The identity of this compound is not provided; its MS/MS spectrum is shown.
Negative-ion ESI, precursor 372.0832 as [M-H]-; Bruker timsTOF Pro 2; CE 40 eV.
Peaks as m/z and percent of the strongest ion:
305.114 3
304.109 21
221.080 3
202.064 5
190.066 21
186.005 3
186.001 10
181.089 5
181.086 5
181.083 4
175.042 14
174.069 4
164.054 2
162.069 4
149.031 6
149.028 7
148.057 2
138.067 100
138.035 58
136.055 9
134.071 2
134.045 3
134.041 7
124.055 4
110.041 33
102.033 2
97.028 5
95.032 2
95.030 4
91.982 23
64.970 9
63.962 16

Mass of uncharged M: 373.0908. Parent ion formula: C15H16F2N3O4S-. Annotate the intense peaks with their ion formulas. 149.028 C5H9O3S-, 138.067 C6H8N3O-, 95.030 C6H4F-, 91.982 CH2NO2S-, 64.970 HO2S-, 63.962 O2S-. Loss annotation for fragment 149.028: C10H7F2N3O. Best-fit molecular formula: C15H17F2N3O4S. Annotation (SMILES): c1c(F)ccc(CS(=O)(=O)NCC2CCC(c3nc(C)no3)O2)c1F.
